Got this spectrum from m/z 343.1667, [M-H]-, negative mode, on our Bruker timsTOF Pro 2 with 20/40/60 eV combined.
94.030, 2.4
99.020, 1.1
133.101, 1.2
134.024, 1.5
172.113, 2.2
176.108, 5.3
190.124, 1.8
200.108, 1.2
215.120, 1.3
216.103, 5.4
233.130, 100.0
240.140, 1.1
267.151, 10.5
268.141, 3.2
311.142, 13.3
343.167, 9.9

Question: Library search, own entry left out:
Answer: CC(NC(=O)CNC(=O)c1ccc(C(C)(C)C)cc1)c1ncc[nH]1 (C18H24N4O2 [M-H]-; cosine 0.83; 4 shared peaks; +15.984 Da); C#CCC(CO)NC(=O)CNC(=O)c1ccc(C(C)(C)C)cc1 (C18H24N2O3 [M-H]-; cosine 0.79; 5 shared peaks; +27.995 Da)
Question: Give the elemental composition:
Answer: C19H24N2O4
Question: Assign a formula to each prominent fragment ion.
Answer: 311.142 C18H19N2O3-, 267.151 C17H19N2O-, 233.130 C13H17N2O2-
Question: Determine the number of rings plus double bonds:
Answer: 9
Question: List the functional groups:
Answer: ester; amide; methoxy; benzene ring; alkyne
Question: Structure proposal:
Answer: C#CCC(NC(=O)CNC(=O)c1ccc(C(C)(C)C)cc1)C(=O)OC
